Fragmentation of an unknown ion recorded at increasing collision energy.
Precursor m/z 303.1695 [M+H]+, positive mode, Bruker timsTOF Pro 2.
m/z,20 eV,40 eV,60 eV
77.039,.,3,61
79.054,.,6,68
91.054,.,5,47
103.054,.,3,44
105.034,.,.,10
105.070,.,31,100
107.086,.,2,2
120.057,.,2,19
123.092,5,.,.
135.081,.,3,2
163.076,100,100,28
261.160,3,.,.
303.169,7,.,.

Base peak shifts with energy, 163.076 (C10H11O2+) first, then 105.070 (C8H9+) at the top of the ramp.
For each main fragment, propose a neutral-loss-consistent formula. 163.076 C10H11O2+, 120.057 C8H8O+, 105.070 C8H9+, 103.054 C8H7+, 91.054 C7H7+, 79.054 C6H7+, 77.039 C6H5+. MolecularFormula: C17H22N2O3. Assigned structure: C12CCC(CC(=O)NC1)N2C(=O)c1cc(C)c(OC)c(C)c1.
